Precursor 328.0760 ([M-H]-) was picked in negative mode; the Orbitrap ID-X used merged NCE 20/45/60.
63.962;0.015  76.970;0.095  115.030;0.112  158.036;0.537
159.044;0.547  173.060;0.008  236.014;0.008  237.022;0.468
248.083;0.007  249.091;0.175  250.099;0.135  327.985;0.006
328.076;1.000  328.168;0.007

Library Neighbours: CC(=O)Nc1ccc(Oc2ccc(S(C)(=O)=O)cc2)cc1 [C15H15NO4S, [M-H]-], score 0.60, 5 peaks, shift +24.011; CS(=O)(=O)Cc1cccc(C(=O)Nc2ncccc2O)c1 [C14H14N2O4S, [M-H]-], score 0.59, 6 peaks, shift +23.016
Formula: C16H15N3O3S
Groups: aniline nitrogen, sulfonamide, benzene ring, pyrimidine
Smiles: CS(=O)(=O)Nc1ccc2ncn(Cc3ccccc3)c(=O)c2c1
